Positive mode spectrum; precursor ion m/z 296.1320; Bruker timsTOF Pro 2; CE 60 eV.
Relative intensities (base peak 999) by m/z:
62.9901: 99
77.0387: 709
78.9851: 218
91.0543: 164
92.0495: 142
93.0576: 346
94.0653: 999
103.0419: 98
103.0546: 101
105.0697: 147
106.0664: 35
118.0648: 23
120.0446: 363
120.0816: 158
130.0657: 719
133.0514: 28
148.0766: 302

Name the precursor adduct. [M+H]+
What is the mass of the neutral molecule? 295.1242
Ion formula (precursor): C15H22NO3S+
Note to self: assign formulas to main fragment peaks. 148.0766 C9H10NO+, 130.0657 C9H8N+, 120.0816 C8H10N+, 120.0446 C7H6NO+, 94.0653 C6H8N+, 93.0576 C6H7N+, 78.9851 CH3O2S+, 77.0387 C6H5+
Fragment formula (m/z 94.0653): C6H8N+
Neutral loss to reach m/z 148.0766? C6H12O2S
Informative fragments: 77.0387 = phenyl
Formula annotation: C15H21NO3S
What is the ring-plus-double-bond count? 6
functional_groups: amide, sulfone, benzene ring
Candidate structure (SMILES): c1ccc(N(C(=O)C(C)S(C)(=O)=O)C2CCCC2)cc1
